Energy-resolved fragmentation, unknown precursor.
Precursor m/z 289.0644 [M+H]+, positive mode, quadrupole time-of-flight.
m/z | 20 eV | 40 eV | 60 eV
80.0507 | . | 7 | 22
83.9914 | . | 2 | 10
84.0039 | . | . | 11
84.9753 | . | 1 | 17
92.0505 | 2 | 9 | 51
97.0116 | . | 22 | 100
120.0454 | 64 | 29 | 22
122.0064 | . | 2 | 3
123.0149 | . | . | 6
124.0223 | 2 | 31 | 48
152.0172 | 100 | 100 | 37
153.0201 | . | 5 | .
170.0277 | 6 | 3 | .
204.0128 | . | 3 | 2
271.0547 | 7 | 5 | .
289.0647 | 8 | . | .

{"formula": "C14H12N2O3S", "smiles": "c1(C(=O)Nc2ccc(C(=O)O)cc2)csc(C2CC2)n1"}
